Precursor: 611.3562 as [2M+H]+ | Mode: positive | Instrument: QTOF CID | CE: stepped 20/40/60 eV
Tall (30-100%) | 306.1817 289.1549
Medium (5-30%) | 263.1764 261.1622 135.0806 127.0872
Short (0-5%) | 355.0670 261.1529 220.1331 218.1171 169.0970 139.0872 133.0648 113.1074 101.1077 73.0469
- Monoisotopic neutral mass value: 305.1739
- What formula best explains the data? C16H23N3O3
- Annotate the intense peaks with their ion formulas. 306.1817 C16H24N3O3+, 289.1549 C16H21N2O3+, 263.1764 C15H23N2O2+, 135.0806 C9H11O+, 127.0872 C6H11N2O+
- functional_groups: amide; urea; benzene ring
- Output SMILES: CCc1ccccc1OCC(=O)N1CCCN(C(N)=O)CC1
